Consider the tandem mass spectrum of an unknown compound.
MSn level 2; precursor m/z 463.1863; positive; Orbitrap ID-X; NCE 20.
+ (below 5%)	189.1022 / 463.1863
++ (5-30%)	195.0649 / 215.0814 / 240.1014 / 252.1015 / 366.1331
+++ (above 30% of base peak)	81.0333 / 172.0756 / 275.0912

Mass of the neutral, [M+H]+ basis: 463.1863 - 1.0073 = 462.1790 Da
Searched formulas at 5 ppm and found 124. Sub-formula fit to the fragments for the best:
C26H26N2O6 -0.1 ppm, 100%
C24H28F2N2O3S +0.3 ppm, 100%
C17H28FN6O6P -0.4 ppm, 93%
C16H24F2N8O6 +0.7 ppm, 100%
Coverage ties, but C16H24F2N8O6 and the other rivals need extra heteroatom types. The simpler C26H26N2O6 is right (-0.1 ppm; RDBE 15).
Interpreting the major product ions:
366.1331 C21H20NO5+, loss of C5H7NO
275.0912 C15H15O5+, loss of C11H12N2O
215.0814 C12H11N2O2+, loss of C14H16O4
172.0756 C11H10NO+, loss of C15H17NO5
81.0333 C5H5O+, loss of C21H22N2O5
Verdict: COc1cc(C(=O)N(Cc2ccco2)Cc2cc3ccc(C)cc3[nH]c2=O)cc(OC)c1OC (formula C26H26N2O6).
